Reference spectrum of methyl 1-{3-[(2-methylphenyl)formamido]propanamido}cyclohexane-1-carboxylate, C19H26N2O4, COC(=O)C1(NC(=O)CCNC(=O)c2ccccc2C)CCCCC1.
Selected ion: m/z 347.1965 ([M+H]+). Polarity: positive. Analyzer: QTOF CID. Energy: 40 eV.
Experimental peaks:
abundant [> 30 %]: 119.049 [C8H7O+] 98.097 [C6H12N+]. less abundant [5–30 %]: 91.055 [C7H7+] 190.087 [C11H12NO2+]. low abundance [≤ 5 %]: 152.108 [C9H14NO+] 81.070 [C6H9+] 136.076 [C8H10NO+].
CCS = 186.2
